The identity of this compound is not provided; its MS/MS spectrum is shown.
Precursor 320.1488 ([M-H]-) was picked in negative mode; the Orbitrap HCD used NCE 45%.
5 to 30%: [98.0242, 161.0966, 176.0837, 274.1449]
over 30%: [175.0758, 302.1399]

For [M-H]- the neutral molecule weighs 320.1488 + 1.0073 = 321.1561.
A 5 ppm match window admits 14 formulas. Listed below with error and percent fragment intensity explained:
C10H20FN7O4 0.0 ppm, 43%
C11H24N5O4P -1.6 ppm, 14%
C13H19N7O3 +3.5 ppm, 43%
C17H23NO5 -4.8 ppm, 43%
Fragment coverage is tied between C17H23NO5 and C13H19N7O3; the assignment is C17H23NO5 (-4.8 ppm, RDBE 7).
Peak-by-peak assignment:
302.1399 C17H20NO4-, loss of water (H2O)
274.1449 C16H20NO3-, loss of formic acid (or H2O + CO) (CH2O2)
176.0837 C11H12O2-, loss of C6H10NO3
175.0758 C11H11O2-, loss of C6H11NO3
161.0966 C11H13O-, loss of C6H9NO4
98.0242 C4H4NO2-, loss of C13H18O3
The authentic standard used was 4-({[4-(4-methoxyphenyl)tetrahydro-2H-pyran-4-yl]methyl}amino)-4-oxobutanoic acid, C17H23NO5, SMILES COc1ccc(C2(CNC(=O)CCC(=O)O)CCOCC2)cc1.
